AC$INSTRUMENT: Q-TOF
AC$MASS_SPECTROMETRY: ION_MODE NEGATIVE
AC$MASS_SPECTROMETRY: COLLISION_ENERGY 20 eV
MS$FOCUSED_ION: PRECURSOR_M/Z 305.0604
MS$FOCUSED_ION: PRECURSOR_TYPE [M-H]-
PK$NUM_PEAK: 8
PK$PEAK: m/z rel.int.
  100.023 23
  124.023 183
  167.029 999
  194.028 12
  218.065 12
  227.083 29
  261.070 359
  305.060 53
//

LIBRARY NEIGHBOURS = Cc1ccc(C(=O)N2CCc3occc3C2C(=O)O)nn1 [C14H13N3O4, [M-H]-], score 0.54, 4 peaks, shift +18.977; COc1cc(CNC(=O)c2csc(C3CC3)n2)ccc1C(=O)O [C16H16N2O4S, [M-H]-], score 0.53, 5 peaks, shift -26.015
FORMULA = C14H14N2O4S
NEUTRAL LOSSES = CO2 (carbon dioxide) to 261.070
NAME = 5-{[(2-cyclopropyl-1,3-thiazol-4-yl)formamido]methyl}-3-methylfuran-2-carboxylic acid
SMILES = Cc1cc(CNC(=O)c2csc(C3CC3)n2)oc1C(=O)O
